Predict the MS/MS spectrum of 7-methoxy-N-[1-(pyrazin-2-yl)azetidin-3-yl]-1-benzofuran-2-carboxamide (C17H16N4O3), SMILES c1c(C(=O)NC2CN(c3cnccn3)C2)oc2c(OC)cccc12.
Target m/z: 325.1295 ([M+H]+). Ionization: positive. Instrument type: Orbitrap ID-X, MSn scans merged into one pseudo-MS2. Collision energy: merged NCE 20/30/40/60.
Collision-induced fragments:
strong (>30%): 134.071 [C7H8N3+] 325.130 [C17H17N4O3+]
medium (5-30%): 53.039 80.049 89.039 [C7H5+] 107.060 [C6H7N2+] 108.055 [C5H6N3+] 175.039 [C10H7O3+]
